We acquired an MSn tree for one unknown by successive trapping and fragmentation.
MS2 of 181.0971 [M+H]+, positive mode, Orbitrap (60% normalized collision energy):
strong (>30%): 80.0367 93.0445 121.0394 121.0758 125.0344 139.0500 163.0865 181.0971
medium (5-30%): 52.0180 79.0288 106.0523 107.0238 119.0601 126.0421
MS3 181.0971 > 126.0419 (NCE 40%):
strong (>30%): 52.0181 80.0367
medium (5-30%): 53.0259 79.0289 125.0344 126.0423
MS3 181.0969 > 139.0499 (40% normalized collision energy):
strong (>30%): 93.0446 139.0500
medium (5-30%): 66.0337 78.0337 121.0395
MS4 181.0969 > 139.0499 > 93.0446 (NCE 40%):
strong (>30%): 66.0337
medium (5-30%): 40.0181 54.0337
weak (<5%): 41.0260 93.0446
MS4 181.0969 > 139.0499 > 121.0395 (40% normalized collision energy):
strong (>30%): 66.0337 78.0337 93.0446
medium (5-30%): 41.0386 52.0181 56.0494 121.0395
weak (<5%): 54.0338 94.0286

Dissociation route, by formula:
C9H13N2O2+ -(C4H7)-> C5H6N2O2+
C9H13N2O2+ -(C3H6)-> C6H7N2O2+ -(CH2O2)-> C5H5N2+
C9H13N2O2+ -(C3H6)-> C6H7N2O2+ -(H2O)-> C6H5N2O+
Which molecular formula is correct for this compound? C9H12N2O2
What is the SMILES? CC1CCCc2nc(C(=O)O)cn21
